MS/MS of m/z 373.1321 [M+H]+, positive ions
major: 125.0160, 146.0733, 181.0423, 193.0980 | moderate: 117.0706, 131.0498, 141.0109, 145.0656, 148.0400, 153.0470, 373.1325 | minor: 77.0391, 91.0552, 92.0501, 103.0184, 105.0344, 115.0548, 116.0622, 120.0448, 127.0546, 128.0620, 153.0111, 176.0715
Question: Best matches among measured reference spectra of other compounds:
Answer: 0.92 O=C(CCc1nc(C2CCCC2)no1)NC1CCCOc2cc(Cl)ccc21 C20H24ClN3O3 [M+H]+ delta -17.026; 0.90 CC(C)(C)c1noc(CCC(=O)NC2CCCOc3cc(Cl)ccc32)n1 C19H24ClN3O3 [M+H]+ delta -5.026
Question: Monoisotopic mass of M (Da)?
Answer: 372.1241
Question: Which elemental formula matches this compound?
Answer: C20H21ClN2O3
Question: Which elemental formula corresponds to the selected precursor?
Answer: C20H22ClN2O3+
Question: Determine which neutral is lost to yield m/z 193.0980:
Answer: C10H9ClO
Question: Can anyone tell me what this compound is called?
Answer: N3-(8-chloro-2,3,4,5-tetrahydro-1-benzoxepin-5-yl)-N1,N1-dimethylbenzene-1,3-dicarboxamide
Question: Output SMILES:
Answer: CN(C)C(=O)c1cccc(C(=O)NC2CCCOc3cc(Cl)ccc32)c1
Question: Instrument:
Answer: Bruker timsTOF Pro 2
Question: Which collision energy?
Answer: 20/40/60 eV combined
Question: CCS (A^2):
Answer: 197.8
